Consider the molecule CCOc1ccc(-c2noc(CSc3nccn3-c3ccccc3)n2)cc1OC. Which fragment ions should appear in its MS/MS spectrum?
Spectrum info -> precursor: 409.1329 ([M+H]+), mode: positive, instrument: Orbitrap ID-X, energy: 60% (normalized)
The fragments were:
strong (>30%): 130.065 189.048
medium (5-30%): 175.033 156.068 217.043 71.990 103.054
weak (<5%): 117.057 162.037 148.021
